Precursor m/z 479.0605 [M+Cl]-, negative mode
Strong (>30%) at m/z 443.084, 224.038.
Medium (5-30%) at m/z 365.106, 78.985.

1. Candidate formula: C22H21ClN2O4S
2. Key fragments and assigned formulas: 443.084 C22H20ClN2O4S-; 365.106 C21H18ClN2O2-; 224.038 C10H10NO3S-
3. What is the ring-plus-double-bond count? 13
4. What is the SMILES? CC(C(=O)Nc1cc(Cl)ccc1Oc1ccccc1)N(c1ccccc1)S(C)(=O)=O
5. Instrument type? Orbitrap ID-X
6. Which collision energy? 15% (normalized)
